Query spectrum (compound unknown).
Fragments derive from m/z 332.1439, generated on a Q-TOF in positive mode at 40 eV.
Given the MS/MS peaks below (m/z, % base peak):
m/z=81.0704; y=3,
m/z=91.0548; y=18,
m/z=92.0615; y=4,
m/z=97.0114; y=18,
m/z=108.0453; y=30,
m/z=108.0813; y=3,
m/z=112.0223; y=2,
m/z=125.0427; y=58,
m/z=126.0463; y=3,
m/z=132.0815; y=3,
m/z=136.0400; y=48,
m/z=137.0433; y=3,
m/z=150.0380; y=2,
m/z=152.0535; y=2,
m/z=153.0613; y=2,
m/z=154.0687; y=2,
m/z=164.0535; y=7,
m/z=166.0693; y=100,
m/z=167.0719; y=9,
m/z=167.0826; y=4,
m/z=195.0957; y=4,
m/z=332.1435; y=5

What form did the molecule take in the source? [M+H]+
What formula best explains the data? C17H21N3O2S
Proposed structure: c1c(C(=O)N(C)CC2CCCc3sc(C)nc32)cc(O)nc1C
